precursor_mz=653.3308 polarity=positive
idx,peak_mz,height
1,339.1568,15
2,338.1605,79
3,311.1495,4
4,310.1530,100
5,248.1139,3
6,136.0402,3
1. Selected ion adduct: [2M+Na]+
2. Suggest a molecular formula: C16H21N5O2
3. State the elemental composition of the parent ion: C32H42N10NaO4+
4. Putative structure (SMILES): CCC(OC1CCCC1)C(=O)Nc1ccc(-c2nnn[nH]2)cc1
5. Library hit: 2-(cyclopentyloxy)-N-[4-(1H-1,2,3,4-tetrazol-5-yl)phenyl]butanamide
6. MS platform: Bruker timsTOF Pro 2
7. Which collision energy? 40 eV
8. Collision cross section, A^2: 271.3
